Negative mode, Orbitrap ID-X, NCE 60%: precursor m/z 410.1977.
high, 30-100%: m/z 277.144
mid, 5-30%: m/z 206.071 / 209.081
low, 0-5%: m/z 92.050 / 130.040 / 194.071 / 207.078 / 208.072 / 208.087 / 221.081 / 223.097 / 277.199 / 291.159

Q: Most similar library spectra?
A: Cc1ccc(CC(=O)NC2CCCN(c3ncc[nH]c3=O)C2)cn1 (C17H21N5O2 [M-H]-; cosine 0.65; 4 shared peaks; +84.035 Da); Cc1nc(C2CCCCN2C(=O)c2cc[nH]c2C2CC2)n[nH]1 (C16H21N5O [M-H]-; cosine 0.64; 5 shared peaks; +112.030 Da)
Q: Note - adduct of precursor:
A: [M-H]-
Q: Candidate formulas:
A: C17H29N7O3S (-0.7 ppm), C25H25N5O (-2.3 ppm), C16H33N3O7S (+2.6 ppm), C17H27ClFN9 (-3.0 ppm), C17H31F6NOS (+4.7 ppm); 35 CHNOPSFCl formulas within 5 ppm
Q: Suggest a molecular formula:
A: C25H25N5O
Q: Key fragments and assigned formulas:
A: 277.144 C17H17N4-; 209.081 C12H9N4-; 208.087 C13H10N3-; 206.071 C13H8N3-
Q: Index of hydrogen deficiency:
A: 16
Q: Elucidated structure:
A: O=C(Cn1cc(-c2ccccc2)c2ncnc(N3CCCCC3)c21)Nc1ccccc1
Q: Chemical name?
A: N-PHENYL-2-[7-PHENYL-4-(PIPERIDIN-1-YL)-5H-PYRROLO[3,2-D]PYRIMIDIN-5-YL]ACETAMIDE
